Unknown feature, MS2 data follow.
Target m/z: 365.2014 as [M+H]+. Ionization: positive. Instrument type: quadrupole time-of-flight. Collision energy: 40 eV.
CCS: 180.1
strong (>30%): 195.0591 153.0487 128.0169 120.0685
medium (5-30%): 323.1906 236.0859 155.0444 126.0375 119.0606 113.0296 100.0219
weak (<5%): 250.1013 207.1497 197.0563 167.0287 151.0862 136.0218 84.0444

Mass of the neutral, [M+H]+ basis: 365.2014 - 1.0073 = 364.1941 Da
At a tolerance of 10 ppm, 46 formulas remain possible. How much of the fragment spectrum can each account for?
C15H29FN4O3S -0.9 ppm, 71%
C18H28N4O2S +2.3 ppm, 95%
C13H29ClN8S +4.6 ppm, 78%
C11H25FN10OS +6.5 ppm, 94%
Result: C18H28N4O2S explains the most MS/MS signal at +2.3 ppm, RDBE 7.
Here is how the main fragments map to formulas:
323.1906 C16H27N4OS+, loss of ketene (C2H2O)
236.0859 C11H14N3OS+, loss of C7H15NO
195.0591 C9H11N2OS+, loss of C9H18N2O
153.0487 C7H9N2S+, loss of C11H20N2O2
136.0218 C7H6NS+, loss of C11H23N3O2
120.0685 C7H8N2+, loss of C11H21N2O2S
100.0219 C4H6NS+, loss of C14H23N3O2
Cleavage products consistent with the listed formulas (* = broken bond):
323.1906 *N(c1nc(CNC2CCC(=O)NC2C(C)(C)C)cs1)C1CC1
236.0859 *CC(*)NCc1csc(N(C(C)=O)C2CC2)n1
195.0591 *Cc1csc(N(C(C)=O)C2CC2)n1
153.0487 *Cc1csc(N(*)C2CC2)n1
Formula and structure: C18H28N4O2S; CC(=O)N(c1nc(CNC2CCC(=O)NC2C(C)(C)C)cs1)C1CC1
